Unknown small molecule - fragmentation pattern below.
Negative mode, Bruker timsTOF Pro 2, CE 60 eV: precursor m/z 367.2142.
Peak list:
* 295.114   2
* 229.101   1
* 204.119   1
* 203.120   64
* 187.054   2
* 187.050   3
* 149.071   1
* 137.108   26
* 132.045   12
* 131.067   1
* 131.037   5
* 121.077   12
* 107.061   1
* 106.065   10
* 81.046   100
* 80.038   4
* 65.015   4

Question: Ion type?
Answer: [M-H]-
Question: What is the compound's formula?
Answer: C21H28N4O2
Question: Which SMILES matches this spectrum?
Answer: C(=O)(Nc1cc(C(=O)NCC2CC2)ccc1C)c1cnn(C(C)CC)c1C
